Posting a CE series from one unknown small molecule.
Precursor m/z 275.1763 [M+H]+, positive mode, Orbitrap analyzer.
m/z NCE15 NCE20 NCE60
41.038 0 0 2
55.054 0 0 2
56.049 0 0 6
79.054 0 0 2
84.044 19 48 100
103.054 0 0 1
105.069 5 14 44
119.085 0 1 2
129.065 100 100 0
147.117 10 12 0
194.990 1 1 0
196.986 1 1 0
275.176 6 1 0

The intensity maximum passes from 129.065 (C5H9N2O2+) at low energy to 84.044 (C4H6NO+) at high energy.
1. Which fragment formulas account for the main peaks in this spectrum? 147.117 C11H15+; 129.065 C5H9N2O2+; 105.069 C8H9+; 84.044 C4H6NO+
2. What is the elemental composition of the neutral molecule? C16H22N2O2
3. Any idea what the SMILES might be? Cc1ccccc1CC(C)(C)NC(=O)C1CCC(=O)N1
